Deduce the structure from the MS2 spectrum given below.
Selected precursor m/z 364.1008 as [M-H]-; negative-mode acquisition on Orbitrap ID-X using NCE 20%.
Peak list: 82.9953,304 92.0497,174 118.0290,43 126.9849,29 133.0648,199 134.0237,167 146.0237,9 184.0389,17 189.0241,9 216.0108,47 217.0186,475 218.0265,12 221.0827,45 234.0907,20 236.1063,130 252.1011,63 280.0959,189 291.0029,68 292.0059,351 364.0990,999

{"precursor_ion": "C21H18NO3S-", "fragments": "280.0959 C17H14NO3-; 133.0648 C9H9O-; 82.9953 C4H3S-", "formula": "C21H19NO3S", "rdbe": "13", "smiles": "C(=O)(COc1cccc(NC(=O)c2cccs2)c1)c1ccc(C)c(C)c1", "name": "N-[3-[2-(3,4-dimethylphenyl)-2-oxoethoxy]phenyl]thiophene-2-carboxamide"}
